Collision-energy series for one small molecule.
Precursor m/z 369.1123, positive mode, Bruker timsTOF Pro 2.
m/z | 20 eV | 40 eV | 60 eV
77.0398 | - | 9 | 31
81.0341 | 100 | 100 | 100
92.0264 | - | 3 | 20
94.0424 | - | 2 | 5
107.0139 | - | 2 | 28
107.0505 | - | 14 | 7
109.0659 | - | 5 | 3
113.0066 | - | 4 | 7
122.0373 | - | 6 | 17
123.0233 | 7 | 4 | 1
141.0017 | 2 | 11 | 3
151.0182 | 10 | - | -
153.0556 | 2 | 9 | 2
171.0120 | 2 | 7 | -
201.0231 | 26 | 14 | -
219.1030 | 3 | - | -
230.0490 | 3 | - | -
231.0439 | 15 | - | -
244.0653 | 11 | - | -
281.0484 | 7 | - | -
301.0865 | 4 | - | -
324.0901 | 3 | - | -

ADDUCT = [M+H]+
FRAGMENTS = 244.0653 C10H14NO4S+; 201.0231 C8H9O4S+; 141.0017 C6H5O2S+; 122.0373 C7H6O2+; 107.0505 C7H7O+; 107.0139 C6H3O2+; 92.0264 C6H4O+; 81.0341 C5H5O+
FORMULA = C16H20N2O6S
SMILES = COc1cccc(OC)c1S(=O)(=O)N(C)CC(=O)NCc1ccco1
